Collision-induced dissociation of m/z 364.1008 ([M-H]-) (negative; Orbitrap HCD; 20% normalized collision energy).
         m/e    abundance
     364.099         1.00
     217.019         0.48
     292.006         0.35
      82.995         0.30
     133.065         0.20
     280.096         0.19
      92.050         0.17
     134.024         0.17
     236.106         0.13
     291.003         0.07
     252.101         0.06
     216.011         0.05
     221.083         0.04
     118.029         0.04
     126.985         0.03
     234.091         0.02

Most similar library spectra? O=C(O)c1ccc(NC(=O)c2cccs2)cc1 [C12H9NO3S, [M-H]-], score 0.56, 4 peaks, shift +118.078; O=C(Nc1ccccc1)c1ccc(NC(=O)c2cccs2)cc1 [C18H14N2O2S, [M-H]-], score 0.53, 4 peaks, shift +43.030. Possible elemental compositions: C21H19NO3S (-1.3 ppm), C14H19N7OS2 (-3.2 ppm), C15H24ClNO5S (+4.7 ppm); 50 CHNOPSFCl formulas within 5 ppm. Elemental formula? C21H19NO3S. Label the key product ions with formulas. 280.096 C17H14NO3-, 252.101 C16H14NO2-, 236.106 C16H14NO-, 221.083 C15H11NO-, 134.024 C7H4NO2-, 133.065 C9H9O-, 92.050 C6H6N-, 82.995 C4H3S-. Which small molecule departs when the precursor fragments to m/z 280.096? C4H4S. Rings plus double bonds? 13. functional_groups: amide, ketone, benzene ring, thiophene. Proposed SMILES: Cc1ccc(C(=O)COc2cccc(NC(=O)c3cccs3)c2)cc1C.
